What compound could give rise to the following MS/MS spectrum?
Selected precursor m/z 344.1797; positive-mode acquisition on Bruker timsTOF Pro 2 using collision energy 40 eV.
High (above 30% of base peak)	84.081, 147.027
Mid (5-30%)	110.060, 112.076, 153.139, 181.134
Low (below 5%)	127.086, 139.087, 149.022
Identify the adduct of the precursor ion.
[M+H]+
What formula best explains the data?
C19H25N3OS
Molecular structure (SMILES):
O=C(NCc1csc2ccccc12)N1CCCC(N2CCCC2)C1
Compound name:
N-[(1-benzothiophen-3-yl)methyl]-3-(pyrrolidin-1-yl)piperidine-1-carboxamide
